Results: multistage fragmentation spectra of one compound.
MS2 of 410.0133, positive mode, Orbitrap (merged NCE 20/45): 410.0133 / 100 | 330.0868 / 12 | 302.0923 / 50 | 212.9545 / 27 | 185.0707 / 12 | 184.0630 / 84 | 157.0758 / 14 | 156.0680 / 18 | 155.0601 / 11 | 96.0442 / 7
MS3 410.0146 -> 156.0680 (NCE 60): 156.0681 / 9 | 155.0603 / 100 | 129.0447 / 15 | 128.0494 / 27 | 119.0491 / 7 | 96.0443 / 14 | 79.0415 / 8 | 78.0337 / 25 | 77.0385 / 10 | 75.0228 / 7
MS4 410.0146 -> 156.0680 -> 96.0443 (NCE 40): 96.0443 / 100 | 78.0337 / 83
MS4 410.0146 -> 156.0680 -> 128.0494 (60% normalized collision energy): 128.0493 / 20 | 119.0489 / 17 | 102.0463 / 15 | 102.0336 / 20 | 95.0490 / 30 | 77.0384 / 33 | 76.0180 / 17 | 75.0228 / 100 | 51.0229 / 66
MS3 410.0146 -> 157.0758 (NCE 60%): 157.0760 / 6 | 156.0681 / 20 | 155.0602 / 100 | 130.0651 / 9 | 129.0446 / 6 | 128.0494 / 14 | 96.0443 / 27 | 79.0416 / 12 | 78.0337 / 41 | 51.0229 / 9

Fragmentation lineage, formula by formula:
C19H13BrN3O3+ -(C9H5BrNO3)-> C10H8N2+ -(CH2N)-> C9H6N+
C19H13BrN3O3+ -(C9H4BrNO3)-> C10H9N2+
By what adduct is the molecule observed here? [M+H]+. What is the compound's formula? C19H12BrN3O3. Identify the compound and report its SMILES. Brc1cc2c(cc1C=Nc1c(-c3ccco3)nc3ccccn13)OCO2.
